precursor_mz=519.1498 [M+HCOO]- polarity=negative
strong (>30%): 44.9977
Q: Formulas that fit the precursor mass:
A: C25H27FO6S (+0.8 ppm), C24H25F2N2O4P (-0.9 ppm), C11H24F5N8O5P (-2.4 ppm), C19H30Cl2F2N2O5 (+3.4 ppm), C13H28ClF4N6O4P (-3.9 ppm); 173 CHNOPSFCl formulas within 5 ppm
Q: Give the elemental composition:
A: C25H27FO6S
Q: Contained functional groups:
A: alcohol; methoxy; benzene ring; thiophene; aryl fluoride
Q: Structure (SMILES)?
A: COC1(c2ccc(C)c(Cc3ccc(-c4ccccc4F)s3)c2)OC(CO)C(O)C(O)C1O
Q: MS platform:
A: Orbitrap ID-X
Q: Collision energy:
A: NCE 15
